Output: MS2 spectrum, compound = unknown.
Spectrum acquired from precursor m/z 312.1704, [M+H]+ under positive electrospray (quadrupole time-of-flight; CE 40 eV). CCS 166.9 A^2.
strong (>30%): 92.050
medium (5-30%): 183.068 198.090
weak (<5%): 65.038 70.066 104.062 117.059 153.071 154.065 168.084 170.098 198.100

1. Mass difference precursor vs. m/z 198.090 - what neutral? C5H10N2O
2. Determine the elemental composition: C18H21N3O2
3. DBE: 10
4. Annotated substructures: amide; tertiary amine; benzene ring; pyridine; pyrrolidine
5. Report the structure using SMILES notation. c1cccnc1COc1ccc(CN2CCCC2C(N)=O)cc1
